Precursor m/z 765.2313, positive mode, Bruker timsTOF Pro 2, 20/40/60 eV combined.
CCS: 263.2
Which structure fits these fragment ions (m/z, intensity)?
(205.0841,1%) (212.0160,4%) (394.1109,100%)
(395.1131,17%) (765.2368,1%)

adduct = [2M+Na]+
formula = C17H22FNO5S
groups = carboxylic acid, amide, sulfone, benzene ring, aryl fluoride
name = 2-(1-{[(2-fluoro-5-methanesulfonylphenyl)carbamoyl]methyl}cyclohexyl)acetic acid
smiles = CS(=O)(=O)c1ccc(F)c(NC(=O)CC2(CC(=O)O)CCCCC2)c1
